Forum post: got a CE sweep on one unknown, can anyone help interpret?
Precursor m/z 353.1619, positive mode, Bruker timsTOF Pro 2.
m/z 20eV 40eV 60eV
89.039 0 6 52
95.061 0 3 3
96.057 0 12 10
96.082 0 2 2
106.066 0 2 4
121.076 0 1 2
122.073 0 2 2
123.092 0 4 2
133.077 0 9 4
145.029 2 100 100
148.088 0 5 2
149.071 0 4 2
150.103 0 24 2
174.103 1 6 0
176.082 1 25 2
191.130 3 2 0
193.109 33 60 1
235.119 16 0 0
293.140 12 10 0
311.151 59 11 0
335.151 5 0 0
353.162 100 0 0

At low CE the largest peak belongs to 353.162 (C19H21N4O3+); by high CE, 145.029 (C9H5O2+) is largest.
ADDUCT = [M+H]+
FORMULA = C19H20N4O3
SMILES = c1cccc2oc(C(=O)N3CCCC(c4n[nH]cc4NC(C)=O)C3)cc12
